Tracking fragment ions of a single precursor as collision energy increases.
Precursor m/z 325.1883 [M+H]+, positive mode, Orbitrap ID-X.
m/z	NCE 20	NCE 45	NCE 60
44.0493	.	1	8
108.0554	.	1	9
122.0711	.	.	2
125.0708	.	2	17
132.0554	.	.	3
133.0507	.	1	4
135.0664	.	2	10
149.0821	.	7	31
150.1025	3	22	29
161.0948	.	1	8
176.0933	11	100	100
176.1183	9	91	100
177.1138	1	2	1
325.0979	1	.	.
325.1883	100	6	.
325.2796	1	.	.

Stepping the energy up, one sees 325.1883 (C16H21N8+) lose its lead to 176.0933 (C8H10N5+).
Top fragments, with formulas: 176.1183 C10H14N3+; 176.0933 C8H10N5+; 150.1025 C8H12N3+. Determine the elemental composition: C16H20N8. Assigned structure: c1(N2CCN(c3nc(C)cc(C)n3)CC2)ncnc2ncn(C)c12. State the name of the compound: 6-[4-(4,6-dimethylpyrimidin-2-yl)piperazin-1-yl]-7-methyl-7H-purine.
